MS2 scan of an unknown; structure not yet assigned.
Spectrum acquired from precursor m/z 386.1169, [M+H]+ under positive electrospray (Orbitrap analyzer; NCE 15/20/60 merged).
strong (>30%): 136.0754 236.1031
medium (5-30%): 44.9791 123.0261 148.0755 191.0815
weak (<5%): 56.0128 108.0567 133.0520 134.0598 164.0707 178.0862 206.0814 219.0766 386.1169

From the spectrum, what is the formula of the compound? C19H19N3O4S. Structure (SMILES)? COc1cccc(N2CC(=O)N(NC(=O)CSc3ccccc3)CC2=O)c1. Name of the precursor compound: N-[4-(3-methoxyphenyl)-2,5-dioxo-1-piperazinyl]-2-(phenylsulfanyl)acetamide.
